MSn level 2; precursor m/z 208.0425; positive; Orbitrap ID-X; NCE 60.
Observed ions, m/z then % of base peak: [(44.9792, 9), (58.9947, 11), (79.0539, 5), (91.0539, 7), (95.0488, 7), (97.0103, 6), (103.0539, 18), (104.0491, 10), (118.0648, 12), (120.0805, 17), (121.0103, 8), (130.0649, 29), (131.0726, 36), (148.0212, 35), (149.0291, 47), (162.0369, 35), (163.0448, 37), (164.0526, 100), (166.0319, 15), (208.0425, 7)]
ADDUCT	[M+H]+
NEUTRAL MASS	207.0354
FORMULA	C10H9NO2S
SMILES	Cc1ccc2c(C)c(C(=O)O)sc2n1
